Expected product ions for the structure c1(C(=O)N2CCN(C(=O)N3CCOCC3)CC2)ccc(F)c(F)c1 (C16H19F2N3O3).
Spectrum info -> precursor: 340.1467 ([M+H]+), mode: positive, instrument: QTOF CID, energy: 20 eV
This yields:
70.029 49 C3H4NO+
114.055 999 C5H8NO2+
141.015 314 C7H3F2O+
253.078 362 C12H11F2N2O2+
340.147 343 C16H20F2N3O3+
